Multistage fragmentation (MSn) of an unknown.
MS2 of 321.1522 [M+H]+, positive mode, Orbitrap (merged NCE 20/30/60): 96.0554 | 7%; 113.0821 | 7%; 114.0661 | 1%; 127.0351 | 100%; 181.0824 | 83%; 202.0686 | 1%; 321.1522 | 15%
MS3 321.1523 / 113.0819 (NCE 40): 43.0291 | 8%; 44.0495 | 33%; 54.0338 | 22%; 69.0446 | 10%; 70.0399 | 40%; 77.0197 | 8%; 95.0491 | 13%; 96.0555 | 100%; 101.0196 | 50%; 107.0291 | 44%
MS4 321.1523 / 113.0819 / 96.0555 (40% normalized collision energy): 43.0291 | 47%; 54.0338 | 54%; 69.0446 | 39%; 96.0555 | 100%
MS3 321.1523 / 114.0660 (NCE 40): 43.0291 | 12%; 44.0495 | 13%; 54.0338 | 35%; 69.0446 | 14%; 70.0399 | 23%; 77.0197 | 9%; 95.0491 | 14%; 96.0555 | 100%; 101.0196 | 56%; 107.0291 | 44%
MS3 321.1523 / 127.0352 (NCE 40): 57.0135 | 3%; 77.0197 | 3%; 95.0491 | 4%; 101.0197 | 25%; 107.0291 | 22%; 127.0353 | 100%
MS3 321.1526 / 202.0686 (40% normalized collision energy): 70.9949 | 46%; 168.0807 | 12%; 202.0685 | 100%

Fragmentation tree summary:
C16H19F2N4O+, minus C12H10F2O gives C4H9N4+, minus H3N gives C4H6N3+
C16H19F2N4O+, minus C9H14N4O gives C7H5F2+
1. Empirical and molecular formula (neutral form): C16H18F2N4O
2. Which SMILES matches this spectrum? CC(NC(=O)C1(c2ccc(F)cc2F)CCCC1)c1ncn[nH]1
